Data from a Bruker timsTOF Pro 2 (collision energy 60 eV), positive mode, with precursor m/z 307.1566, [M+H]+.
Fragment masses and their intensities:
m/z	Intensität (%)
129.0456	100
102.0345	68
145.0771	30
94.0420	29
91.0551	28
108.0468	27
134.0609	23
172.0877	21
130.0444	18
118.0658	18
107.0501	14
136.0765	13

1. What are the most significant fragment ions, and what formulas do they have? 172.0877 C10H10N3+, 145.0771 C9H9N2+, 134.0609 C8H8NO+, 129.0456 C8H5N2+, 118.0658 C8H8N+, 108.0468 C6H6NO+, 107.0501 C7H7O+, 102.0345 C7H4N+
2. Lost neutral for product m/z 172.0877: C8H9NO
3. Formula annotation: C18H18N4O
4. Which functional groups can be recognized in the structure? phenol; aniline nitrogen; benzene ring; piperazine
5. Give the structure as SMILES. c1cccc2ncc(N3CCN(c4ccc(O)cc4)CC3)nc12
6. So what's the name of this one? 4-[4-(quinoxalin-2-yl)piperazin-1-yl]phenol
